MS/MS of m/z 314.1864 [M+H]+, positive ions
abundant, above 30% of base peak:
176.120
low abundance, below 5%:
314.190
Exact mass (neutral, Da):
313.1790
Determine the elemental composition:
C18H23N3O2
How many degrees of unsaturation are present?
9
Detected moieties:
methoxy; benzene ring; pyrrolidine; pyrimidine
Output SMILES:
COc1ccc(C2CCCN2c2nc(C)cc(C)n2)c(OC)c1
MS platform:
Orbitrap ID-X
Energy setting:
15% (normalized)
